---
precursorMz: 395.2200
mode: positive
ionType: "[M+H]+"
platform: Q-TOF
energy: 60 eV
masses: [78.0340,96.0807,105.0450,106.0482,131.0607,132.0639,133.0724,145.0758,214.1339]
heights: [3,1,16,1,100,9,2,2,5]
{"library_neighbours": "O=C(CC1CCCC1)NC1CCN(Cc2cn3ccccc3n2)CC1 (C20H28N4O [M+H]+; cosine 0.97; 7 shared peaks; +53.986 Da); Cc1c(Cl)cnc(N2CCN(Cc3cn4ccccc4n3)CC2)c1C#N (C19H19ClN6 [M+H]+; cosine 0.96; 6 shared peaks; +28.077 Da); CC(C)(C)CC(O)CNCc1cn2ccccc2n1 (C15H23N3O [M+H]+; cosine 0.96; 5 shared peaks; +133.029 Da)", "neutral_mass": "394.2117", "candidate_formulas": "C19H35ClO6 (+1.3 ppm), C14H31F4N4O2P (+1.6 ppm), C21H26N6O2 (+2.5 ppm), C21H28F6 (+8.1 ppm), C23H35FS2 (-9.4 ppm); 65 CHNOPSFCl formulas within 10 ppm", "formula": "C21H26N6O2", "fragments": "214.1339 C13H16N3+, 131.0607 C8H7N2+, 105.0450 C6H5N2+", "smiles": "O=c1cc(N2CCOCC2)cnn1C1CCCN(Cc2cn3ccccc3n2)C1"}
